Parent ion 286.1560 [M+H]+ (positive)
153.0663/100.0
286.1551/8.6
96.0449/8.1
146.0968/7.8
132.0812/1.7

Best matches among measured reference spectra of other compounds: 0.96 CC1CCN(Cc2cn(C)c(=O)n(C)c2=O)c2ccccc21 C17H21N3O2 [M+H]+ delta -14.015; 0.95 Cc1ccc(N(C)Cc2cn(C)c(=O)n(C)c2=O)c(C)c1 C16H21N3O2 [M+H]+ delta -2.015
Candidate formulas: C9H19N9S (+1.1 ppm), C16H19N3O2 (+3.5 ppm), C11H17F2N7 (-9.2 ppm); 20 CHNOPSFCl formulas within 10 ppm
Which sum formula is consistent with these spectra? C16H19N3O2
Label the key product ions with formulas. 153.0663 C7H9N2O2+; 146.0968 C10H12N+
Output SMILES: CC1CN(Cc2cn(C)c(=O)n(C)c2=O)c2ccccc21
Molecule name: 1,3-dimethyl-5-[(3-methyl-2,3-dihydro-1H-indol-1-yl)methyl]-1,2,3,4-tetrahydropyrimidine-2,4-dione
MS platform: Bruker timsTOF Pro 2
Collision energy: 20 eV
CCS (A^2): 166.8
